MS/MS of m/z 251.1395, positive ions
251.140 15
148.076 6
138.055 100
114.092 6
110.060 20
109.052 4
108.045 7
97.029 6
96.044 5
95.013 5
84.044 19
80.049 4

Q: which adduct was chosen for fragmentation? [M+H]+. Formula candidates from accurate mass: C13H18N2O3 (+1.9 ppm), C11H23O4P (-4.7 ppm), C13H21ClF2 (+9.0 ppm); 10 CHNOPSFCl formulas within 10 ppm. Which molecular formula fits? C13H18N2O3. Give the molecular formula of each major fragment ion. 138.055 C7H8NO2+, 110.060 C6H8NO+, 84.044 C4H6NO+. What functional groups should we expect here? amide, pyridine, morpholine. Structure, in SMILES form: CC1CN(C(=O)c2ccc(=O)n(C)c2)CC(C)O1. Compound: 5-(2,6-dimethylmorpholine-4-carbonyl)-1-methyl-1,2-dihydropyridin-2-one. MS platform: Bruker timsTOF Pro 2. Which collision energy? 40 eV. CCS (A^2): 163.8.
